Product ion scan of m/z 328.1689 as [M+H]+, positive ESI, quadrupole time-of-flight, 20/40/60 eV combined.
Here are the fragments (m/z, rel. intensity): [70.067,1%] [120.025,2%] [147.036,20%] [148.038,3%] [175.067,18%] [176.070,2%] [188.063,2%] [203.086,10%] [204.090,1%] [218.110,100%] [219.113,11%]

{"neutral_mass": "327.1608", "precursor_ion": "C16H19FN7+", "fragments": "218.110 C12H13FN3+, 175.067 C10H8FN2+, 147.036 C8H4FN2+", "formula": "C16H18FN7", "groups": "tertiary amine, aniline nitrogen, nitrile, benzene ring, piperazine, aryl fluoride", "smiles": "N#Cc1ccc(N2CCN(Cc3nnnn3C3CC3)CC2)c(F)c1", "name": "4-{4-[(1-cyclopropyl-1H-1,2,3,4-tetrazol-5-yl)methyl]piperazin-1-yl}-3-fluorobenzonitrile"}
